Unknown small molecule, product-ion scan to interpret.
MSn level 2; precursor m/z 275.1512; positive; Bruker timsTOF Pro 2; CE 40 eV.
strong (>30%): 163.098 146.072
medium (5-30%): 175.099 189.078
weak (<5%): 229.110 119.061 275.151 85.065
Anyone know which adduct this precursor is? [M+H]+. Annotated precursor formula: C14H19N4O2+. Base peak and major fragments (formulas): 175.099 C9H11N4+, 163.098 C8H11N4+, 146.072 C8H8N3+. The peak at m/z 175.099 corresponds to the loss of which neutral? C5H8O2. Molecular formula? C14H18N4O2. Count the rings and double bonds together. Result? 8. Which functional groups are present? amide; pyrimidine. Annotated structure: Cc1[nH]c2ncnc(NC(=O)C3CCCOC3)c2c1C.
